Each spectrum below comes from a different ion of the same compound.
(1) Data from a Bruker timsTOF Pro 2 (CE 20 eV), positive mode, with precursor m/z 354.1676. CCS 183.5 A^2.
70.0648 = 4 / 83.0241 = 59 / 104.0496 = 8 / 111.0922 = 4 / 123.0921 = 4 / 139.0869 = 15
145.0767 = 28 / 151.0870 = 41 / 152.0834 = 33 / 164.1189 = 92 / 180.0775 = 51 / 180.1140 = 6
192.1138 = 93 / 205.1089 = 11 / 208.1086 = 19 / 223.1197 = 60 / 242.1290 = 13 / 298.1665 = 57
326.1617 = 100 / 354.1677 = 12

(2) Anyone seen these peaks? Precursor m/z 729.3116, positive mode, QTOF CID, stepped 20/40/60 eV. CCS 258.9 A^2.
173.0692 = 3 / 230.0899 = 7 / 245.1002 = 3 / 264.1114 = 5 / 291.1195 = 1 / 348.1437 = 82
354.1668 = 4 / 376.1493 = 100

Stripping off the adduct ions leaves 353.1603 from 354.1676 as [M+H]+, 353.1612 from 729.3116 as [2M+Na]+.
Molecular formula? C17H19N7O2. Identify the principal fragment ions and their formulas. from the [M+H]+ precursor, 192.1138 C10H14N3O+, 180.0775 C8H10N3O2+, 164.1189 C9H14N3+, 152.0834 C7H10N3O+, 83.0241 C3H3N2O+. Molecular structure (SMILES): Cc1noc(C2CCCN2C(=O)C(C)n2nnc(-c3ccccc3)n2)n1. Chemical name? 1-[2-(3-methyl-1,2,4-oxadiazol-5-yl)pyrrolidin-1-yl]-2-(5-phenyl-2H-1,2,3,4-tetrazol-2-yl)propan-1-one.
